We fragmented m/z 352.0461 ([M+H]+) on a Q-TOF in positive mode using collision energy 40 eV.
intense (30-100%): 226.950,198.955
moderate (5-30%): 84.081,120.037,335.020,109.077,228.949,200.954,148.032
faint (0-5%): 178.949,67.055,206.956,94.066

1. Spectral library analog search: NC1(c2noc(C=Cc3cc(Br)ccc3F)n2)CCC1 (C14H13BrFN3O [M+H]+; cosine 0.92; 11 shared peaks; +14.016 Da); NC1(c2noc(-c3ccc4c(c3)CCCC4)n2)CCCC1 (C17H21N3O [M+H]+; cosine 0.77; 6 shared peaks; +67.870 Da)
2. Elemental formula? C15H15BrFN3O
3. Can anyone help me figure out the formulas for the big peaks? 335.020 C15H13BrFN2O+, 198.955 C8H5BrF+, 178.949 C8H4Br+, 120.037 C8H5F+, 84.081 C5H10N+
4. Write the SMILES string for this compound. NC1(c2noc(C=Cc3cc(Br)ccc3F)n2)CCCC1
